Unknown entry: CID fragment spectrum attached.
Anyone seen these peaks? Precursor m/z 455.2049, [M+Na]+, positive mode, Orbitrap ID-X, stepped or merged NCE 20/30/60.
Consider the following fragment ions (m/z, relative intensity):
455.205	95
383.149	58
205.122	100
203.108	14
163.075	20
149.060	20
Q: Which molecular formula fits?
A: C24H32O7
Q: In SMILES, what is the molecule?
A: COc1cc2c(c(OC)c1OC)-c1c(cc(OC)c(OC)c1OC)CC(C)(O)C(C)C2
Q: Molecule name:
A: Schisandrin
Q: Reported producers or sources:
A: Schisandra chinensis, Schisandra rubriflora, Schisandra sphenanthera and 10 more
